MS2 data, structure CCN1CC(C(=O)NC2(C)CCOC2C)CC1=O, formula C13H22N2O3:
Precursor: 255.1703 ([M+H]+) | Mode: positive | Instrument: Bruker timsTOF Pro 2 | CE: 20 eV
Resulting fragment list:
255.1708;100 [C13H23N2O3+]
198.1128;49 [C10H16NO3+]
99.0808;42 [C6H11O+]
157.0979;19 [C7H13N2O2+]
180.1023;17 [C10H14NO2+]
98.0969;10 [C6H12N+]
112.0760;7 [C6H10NO+]
139.0870;6 [C7H11N2O+]
116.1072;6 [C6H14NO+]
170.1180;5 [C9H16NO2+]
158.0821;2
Collision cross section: 156.7
